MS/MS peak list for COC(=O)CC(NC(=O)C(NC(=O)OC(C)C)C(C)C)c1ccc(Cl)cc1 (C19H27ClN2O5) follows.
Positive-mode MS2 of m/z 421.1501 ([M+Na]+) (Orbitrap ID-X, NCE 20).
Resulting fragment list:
(421.1496, 100) <C19H27ClN2NaO5+>
(335.1126, 20) <C15H21ClN2NaO3+>
(91.0537, 2) <C7H7+>
(84.0801, 2) <C5H10N+>
